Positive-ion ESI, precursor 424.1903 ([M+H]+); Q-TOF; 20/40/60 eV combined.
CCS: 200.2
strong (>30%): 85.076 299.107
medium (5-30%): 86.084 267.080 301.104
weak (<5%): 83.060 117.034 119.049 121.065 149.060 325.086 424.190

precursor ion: C20H30N3O5S+
formula: C20H29N3O5S
groups: ester, methoxy, sulfonamide, urea, benzene ring, piperazine
smiles: COC(=O)c1ccc(C)c(S(=O)(=O)N2CCN(C(=O)NC3CCCCC3)CC2)c1
name: methyl 3-{[4-(cyclohexylcarbamoyl)piperazin-1-yl]sulfonyl}-4-methylbenzoate
